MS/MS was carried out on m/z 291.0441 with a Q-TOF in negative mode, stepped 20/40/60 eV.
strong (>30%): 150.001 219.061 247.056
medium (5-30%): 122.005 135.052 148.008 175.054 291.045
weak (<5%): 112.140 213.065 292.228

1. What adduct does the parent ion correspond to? [M-H]-
2. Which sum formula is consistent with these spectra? C13H12N2O4S
3. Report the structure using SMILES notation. N1(C(=O)c2ncoc2-c2cccs2)CCCC1C(=O)O
4. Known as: (2R)-1-[5-(thiophen-2-yl)-1,3-oxazole-4-carbonyl]pyrrolidine-2-carboxylic acid
